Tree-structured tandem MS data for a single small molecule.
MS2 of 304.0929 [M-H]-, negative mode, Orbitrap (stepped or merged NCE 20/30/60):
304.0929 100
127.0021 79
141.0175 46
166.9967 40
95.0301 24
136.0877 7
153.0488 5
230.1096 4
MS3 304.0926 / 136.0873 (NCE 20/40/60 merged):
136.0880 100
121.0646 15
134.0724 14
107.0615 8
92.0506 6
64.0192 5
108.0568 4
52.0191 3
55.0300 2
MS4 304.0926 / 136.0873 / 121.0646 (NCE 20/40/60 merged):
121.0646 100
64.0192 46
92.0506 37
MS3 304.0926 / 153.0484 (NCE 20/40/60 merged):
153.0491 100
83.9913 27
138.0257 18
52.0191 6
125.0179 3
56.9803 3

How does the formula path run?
C15H15FN3OS-, minus C8H5FOS gives C7H10N3-, minus CH3 gives C6H7N3-
{"formula": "C15H16FN3OS", "smiles": "Cn1nc2c(c1NC(=O)CSc1ccc(F)cc1)CCC2"}
